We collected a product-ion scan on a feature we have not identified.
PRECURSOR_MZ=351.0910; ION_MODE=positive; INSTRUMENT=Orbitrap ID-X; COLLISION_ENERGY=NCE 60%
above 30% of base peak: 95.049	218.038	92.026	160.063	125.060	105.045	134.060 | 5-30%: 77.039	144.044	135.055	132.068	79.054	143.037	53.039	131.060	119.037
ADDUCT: [M+H]+
DIAGNOSTIC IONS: 77.039 = phenyl
FORMULA: C18H14N4O2S
SMILES: c1(C2Nn3c(nnc3-c3cc4ccccc4o3)S2)ccc(OC)cc1
